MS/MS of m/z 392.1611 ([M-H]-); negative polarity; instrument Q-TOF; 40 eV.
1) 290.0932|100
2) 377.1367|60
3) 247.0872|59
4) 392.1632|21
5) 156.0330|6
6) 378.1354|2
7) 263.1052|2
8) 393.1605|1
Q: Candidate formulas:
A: C22H23N3O4 (-1.2 ppm), C15H20FN9O3 (+2.7 ppm), C14H30ClF2N3O3S (+4.9 ppm), C10H29ClFN9S2 (+6.1 ppm), C20H20FN7O (-7.5 ppm); 97 CHNOPSFCl formulas within 10 ppm
Q: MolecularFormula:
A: C22H23N3O4
Q: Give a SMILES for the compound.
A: COc1ccc(-c2cc(NC(=O)C3COCCO3)n(-c3cccc(C)c3)n2)cc1
Q: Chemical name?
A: N-[3-(4-methoxyphenyl)-1-(3-methylphenyl)-1H-pyrazol-5-yl]-1,4-dioxane-2-carboxamide
